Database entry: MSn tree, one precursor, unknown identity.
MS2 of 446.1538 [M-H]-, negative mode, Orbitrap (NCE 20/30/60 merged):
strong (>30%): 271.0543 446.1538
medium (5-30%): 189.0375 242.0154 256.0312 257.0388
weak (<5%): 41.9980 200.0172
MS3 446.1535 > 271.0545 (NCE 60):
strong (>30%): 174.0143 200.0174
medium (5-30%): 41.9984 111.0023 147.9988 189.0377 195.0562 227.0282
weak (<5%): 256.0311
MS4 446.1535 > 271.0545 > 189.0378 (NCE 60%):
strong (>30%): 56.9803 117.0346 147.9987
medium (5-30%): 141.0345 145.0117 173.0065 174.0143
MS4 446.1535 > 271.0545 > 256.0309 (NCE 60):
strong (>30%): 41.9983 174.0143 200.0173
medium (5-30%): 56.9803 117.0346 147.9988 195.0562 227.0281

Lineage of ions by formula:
C25H24N3O3S- -(C11H13NO)-> C14H11N2O2S- -(CH3)-> C13H8N2O2S-
1. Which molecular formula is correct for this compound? C25H25N3O3S
2. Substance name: N-(2,6-diethylphenyl)-2-(5-(4-methoxyphenyl)-4-oxothieno[2,3-d]pyrimidin-3(4H)-yl)acetamide
3. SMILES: c1(-c2ccc(OC)cc2)csc2ncn(CC(=O)Nc3c(CC)cccc3CC)c(=O)c12
